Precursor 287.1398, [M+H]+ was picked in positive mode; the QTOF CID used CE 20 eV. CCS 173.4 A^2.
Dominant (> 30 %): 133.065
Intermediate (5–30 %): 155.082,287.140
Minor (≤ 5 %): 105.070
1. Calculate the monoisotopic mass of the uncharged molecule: 286.1317
2. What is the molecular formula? C16H18N2O3
3. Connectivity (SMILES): C(C(=O)NC1CCOc2ccccc21)c1c(C)noc1C
